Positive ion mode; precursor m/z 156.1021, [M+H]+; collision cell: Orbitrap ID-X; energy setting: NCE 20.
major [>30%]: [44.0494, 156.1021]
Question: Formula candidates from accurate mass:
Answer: C8H13NO2 (+1.3 ppm)
Question: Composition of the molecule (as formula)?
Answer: C8H13NO2
Question: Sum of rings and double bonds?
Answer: 3
Question: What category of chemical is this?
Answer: Alkaloids and derivatives
Question: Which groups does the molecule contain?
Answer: ester, methoxy, tertiary amine
Question: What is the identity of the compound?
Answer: arecoline
Question: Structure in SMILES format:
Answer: COC(=O)C1=CCCN(C)C1
Question: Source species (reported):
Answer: Areca catechu
